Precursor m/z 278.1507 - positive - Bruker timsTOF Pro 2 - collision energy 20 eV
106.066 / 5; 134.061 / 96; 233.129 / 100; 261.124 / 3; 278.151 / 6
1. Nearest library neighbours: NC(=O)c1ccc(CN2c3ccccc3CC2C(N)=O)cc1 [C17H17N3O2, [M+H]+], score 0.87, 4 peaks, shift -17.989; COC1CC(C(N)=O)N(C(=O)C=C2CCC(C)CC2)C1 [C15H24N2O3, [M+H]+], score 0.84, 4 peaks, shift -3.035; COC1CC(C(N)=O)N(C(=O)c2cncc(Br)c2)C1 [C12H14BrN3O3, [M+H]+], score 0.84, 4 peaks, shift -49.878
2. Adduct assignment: [M+H]+
3. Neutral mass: 277.1426
4. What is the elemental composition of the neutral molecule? C14H19N3O3
5. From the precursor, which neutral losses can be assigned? H3N (ammonia) to 261.124, CH3NO (formamide (or NH3 + CO)) to 233.129
6. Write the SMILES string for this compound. CCc1cncc(C(=O)N2CC(OC)CC2C(N)=O)c1
